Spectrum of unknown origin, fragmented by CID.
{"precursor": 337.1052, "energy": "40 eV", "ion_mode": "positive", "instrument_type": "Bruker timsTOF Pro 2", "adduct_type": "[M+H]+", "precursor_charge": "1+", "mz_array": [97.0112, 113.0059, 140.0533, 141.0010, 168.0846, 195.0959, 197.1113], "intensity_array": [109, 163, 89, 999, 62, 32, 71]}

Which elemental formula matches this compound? C16H20N2O2S2. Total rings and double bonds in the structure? 8. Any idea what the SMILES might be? Cc1nc(C2CCCN(Cc3ccc(C(=O)O)s3)C2)sc1C.
